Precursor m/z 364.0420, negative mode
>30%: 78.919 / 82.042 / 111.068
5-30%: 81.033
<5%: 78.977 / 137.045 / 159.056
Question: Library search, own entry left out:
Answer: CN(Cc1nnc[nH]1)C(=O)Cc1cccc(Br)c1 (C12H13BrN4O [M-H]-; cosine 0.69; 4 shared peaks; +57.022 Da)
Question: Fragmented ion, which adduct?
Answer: [M-H]-
Question: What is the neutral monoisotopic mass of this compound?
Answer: 365.0487
Question: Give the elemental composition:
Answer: C14H16BrN5O2
Question: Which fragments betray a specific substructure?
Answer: 78.919 = bromide
Question: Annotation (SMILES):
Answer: O=C(NCCc1ncn[nH]1)C1CCOC1c1cncc(Br)c1
Question: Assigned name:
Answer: rac-(2R,3R)-2-(5-bromopyridin-3-yl)-N-[2-(1H-1,2,4-triazol-5-yl)ethyl]oxolane-3-carboxamide
Question: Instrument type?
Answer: Bruker timsTOF Pro 2
Question: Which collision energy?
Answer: 60 eV
Question: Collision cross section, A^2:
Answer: 178.5
